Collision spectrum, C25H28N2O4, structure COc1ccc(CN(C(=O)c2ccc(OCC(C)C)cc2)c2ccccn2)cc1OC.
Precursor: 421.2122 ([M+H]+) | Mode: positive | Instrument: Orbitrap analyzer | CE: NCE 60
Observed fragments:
91.0540 3 C7H7+
107.0490 9 C7H7O+
108.0568 5 C7H8O+
135.0441 3 C8H7O2+
136.0520 3 C8H8O2+
151.0754 100 C9H11O2+
